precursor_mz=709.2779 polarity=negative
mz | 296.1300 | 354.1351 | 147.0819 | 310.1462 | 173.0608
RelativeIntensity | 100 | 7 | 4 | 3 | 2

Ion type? [2M-H]-. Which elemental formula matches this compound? C20H21NO5. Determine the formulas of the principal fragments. 354.1351 C20H20NO5-; 310.1462 C19H20NO3-; 296.1300 C18H18NO3-; 147.0819 C10H11O-. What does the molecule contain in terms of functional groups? carboxylic acid, amide, benzene ring. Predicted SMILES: O=C(O)COc1cccc(CNC(=O)CC2CCOc3ccccc32)c1. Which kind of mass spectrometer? Bruker timsTOF Pro 2. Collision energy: 60 eV. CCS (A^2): 258.4.
